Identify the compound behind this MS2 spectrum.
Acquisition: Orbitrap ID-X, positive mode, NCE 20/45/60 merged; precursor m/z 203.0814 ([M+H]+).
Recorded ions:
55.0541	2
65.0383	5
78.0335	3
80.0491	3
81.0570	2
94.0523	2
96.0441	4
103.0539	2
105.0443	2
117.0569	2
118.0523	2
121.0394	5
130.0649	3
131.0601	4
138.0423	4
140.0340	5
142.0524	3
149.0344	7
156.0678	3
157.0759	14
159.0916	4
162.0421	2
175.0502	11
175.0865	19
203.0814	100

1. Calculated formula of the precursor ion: C11H11N2O2+
2. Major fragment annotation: 175.0865 C10H11N2O+, 175.0502 C9H7N2O2+, 157.0759 C10H9N2+
3. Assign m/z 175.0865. C10H11N2O+
4. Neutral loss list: CO (carbon monoxide) to 175.0865, C2H4 (ethylene) to 175.0502, CH2O2 (formic acid (or H2O + CO)) to 157.0759
5. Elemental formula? C11H10N2O2
6. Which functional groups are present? carboxylic acid; pyridine; imidazole
7. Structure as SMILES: O=C(O)c1ccc2nc(C3CC3)cn2c1
